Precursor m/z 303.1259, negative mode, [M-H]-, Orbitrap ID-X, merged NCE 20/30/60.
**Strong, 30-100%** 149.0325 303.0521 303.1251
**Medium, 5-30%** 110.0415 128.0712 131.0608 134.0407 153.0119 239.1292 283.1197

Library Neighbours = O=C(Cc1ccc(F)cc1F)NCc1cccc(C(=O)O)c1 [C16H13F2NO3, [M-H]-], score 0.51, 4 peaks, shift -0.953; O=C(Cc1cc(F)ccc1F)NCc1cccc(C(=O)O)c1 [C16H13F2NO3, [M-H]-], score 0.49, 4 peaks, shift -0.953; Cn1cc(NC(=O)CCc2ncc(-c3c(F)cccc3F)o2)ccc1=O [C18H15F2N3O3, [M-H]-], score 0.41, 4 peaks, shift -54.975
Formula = C15H17FN4O2
Fragments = 283.1197 C15H15N4O2-, 239.1292 C14H15N4-, 128.0712 C6H10NO2-
Class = Organoheterocyclic compounds > Azoles > Triazoles
Smiles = O=C(O)C1CCN(Cc2cnnn2-c2ccccc2F)CC1
